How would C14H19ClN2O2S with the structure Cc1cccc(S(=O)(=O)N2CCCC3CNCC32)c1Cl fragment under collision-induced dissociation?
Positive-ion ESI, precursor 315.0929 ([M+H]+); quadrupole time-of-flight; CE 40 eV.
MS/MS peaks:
+++ (above 30% of base peak): 84.081 94.065 95.073 96.081 109.089 125.016 188.978 298.067
Collision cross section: 166.5
